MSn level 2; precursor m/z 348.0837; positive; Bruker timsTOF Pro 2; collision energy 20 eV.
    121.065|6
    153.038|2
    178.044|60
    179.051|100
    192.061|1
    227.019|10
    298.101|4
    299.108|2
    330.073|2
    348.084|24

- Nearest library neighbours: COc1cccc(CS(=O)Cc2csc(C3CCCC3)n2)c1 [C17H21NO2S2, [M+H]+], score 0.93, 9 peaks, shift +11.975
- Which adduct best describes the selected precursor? [M+H]+
- Neutral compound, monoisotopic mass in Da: 347.0762
- Which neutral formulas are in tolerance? C16H17N3O2S2 (+0.6 ppm), C10H13F4N3O6 (+6.8 ppm), C9H18ClN3O9 (+9.4 ppm); 97 CHNOPSFCl formulas within 10 ppm
- Formula: C16H17N3O2S2
- Formula, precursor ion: C16H18N3O2S2+
- Main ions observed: 178.044 C8H8N3S+; 121.065 C8H9O+
- Proposed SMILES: COc1cccc(CS(=O)Cc2csc(-c3cnn(C)c3)n2)c1
